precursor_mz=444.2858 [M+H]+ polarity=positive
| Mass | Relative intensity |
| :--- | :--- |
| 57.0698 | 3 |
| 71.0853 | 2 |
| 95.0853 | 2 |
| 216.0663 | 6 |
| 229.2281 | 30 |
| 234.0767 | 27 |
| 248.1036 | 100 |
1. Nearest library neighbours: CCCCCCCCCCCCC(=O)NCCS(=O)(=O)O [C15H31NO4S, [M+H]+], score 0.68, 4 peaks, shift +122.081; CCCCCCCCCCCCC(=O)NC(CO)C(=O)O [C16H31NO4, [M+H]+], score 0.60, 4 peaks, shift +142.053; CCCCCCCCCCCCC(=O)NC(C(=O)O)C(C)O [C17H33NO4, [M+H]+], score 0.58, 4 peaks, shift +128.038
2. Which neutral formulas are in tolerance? C25H37N3O4 (+0.3 ppm), C18H34F5N7 (-2.4 ppm), C25H40ClF2NO (+4.2 ppm), C16H36F3N9S (+4.2 ppm); 33 CHNOPSFCl formulas within 5 ppm
3. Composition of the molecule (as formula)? C25H37N3O4
4. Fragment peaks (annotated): 248.1036 C12H14N3O3+, 229.2281 C13H29N2O+, 216.0663 C12H10NO3+
5. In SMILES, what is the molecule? CCCCCCCCCCCCC(=O)NNC(=O)c1c(O)c2ccccc2n(CC)c1=O
6. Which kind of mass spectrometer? Orbitrap ID-X
7. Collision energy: 30% (normalized)
